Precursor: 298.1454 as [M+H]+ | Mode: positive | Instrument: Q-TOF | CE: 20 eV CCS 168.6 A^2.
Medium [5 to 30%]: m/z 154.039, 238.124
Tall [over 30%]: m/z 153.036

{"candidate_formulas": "C15H20FNO4 (+1.6 ppm), C13H22F3NOS (+2.4 ppm), C11H25ClN3O2P (+2.8 ppm), C9H21FN5O3P (+5.1 ppm), C13H19F4NO2 (+9.9 ppm); 26 CHNOPSFCl formulas within 10 ppm", "formula": "C15H20FNO4", "precursor_ion": "C15H21FNO4+", "smiles": "COC(=O)C(CC(C)C)NC(=O)c1ccc(OC)c(F)c1"}
